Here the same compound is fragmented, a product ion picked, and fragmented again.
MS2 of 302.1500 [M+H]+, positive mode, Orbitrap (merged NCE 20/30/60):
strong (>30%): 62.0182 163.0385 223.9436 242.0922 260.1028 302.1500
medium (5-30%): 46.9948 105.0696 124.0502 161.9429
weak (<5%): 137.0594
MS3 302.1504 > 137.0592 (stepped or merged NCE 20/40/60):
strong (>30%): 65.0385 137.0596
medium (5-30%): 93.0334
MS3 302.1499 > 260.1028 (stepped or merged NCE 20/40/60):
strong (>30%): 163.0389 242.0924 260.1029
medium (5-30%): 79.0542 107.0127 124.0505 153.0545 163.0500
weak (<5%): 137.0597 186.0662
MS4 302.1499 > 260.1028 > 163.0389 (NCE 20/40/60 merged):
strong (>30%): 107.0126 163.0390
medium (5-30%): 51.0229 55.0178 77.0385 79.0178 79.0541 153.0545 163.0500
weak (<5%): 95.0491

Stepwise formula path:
C16H20N3O3+ -(C8H11N3O)-> C8H9O2+
C16H20N3O3+ -(C3H6)-> C13H14N3O3+ -(C4H7N3)-> C9H7O3+
Question: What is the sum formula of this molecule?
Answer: C16H19N3O3
Question: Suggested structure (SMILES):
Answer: Cc1cc(NC(=O)c2ccc3c(c2)OCCO3)n(C(C)C)n1
